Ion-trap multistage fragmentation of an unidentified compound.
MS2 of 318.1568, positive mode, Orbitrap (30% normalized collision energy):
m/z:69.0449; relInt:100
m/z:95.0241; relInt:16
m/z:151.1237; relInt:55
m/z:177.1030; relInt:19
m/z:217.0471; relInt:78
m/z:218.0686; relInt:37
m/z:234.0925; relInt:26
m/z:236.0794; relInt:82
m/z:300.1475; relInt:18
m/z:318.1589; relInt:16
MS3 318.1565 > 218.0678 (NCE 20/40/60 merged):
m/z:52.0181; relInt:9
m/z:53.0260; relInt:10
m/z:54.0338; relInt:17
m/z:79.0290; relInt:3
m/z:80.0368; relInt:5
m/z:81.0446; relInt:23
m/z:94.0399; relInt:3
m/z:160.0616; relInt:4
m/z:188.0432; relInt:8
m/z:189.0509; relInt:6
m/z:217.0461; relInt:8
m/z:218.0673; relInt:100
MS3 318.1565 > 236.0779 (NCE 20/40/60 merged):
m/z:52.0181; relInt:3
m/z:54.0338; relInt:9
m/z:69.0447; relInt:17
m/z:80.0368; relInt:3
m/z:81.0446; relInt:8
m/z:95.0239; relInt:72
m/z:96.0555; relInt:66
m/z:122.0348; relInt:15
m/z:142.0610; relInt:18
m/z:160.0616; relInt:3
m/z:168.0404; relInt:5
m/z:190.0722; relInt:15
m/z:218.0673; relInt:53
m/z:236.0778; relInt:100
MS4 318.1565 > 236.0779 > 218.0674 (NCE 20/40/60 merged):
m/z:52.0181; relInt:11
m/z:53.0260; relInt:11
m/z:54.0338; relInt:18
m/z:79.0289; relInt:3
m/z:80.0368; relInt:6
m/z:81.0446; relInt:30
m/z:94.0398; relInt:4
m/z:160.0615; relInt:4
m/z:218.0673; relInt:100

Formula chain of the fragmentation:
C15H20N5O3+ -(C6H12O)-> C9H8N5O2+
C15H20N5O3+ -(C6H10)-> C9H10N5O3+ -(H2O)-> C9H8N5O2+
ADDUCT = [M+H]+
FORMULA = C15H19N5O3
SMILES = O=C(O)Cn1ccc(NC(=O)c2cnn(C3CCCCC3)c2)n1
